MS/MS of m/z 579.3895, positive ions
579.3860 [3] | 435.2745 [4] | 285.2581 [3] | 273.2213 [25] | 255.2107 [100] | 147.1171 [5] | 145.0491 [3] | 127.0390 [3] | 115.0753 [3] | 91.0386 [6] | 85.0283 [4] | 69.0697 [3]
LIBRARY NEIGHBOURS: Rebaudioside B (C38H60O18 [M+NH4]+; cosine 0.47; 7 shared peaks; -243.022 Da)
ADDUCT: [M+H]+
FORMULA: C33H54O8
FRAGMENTS: 273.2213 C19H29O+, 255.2107 C19H27+, 91.0386 C3H7O3+
CLASS: Lipids and lipid-like molecules > Steroids and steroid derivatives
SMILES: OC1C(CO)OC(OC2CCC3(C)C(CCC4C3CCC3(C)C4CC4OC5(CCC(C)CO5)C(C)C43)C2)C(O)C1O
NAME: TIMOSAPONIN A1
INSTRUMENT: Orbitrap ID-X
COLLISION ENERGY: 30% (normalized)
